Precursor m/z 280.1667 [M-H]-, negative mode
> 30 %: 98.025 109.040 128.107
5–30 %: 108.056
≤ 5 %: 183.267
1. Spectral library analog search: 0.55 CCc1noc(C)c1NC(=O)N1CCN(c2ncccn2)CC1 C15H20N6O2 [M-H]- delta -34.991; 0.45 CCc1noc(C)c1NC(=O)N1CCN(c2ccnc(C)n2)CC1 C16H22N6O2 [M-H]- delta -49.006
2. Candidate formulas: C14H23N3O3 (+0.1 ppm), C12H25F2N3S (+0.9 ppm), C14H26ClF2N (+6.4 ppm), C12H20FN7 (-8.7 ppm), C14H23F4N (-9.6 ppm); 12 CHNOPSFCl formulas within 10 ppm
3. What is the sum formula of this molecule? C14H23N3O3
4. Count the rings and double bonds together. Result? 5
5. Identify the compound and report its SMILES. CCc1noc(C)c1NC(=O)N1CCOC(C)(CC)C1
6. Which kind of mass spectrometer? Bruker timsTOF Pro 2
7. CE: 20/40/60 eV combined
8. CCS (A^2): 189.6
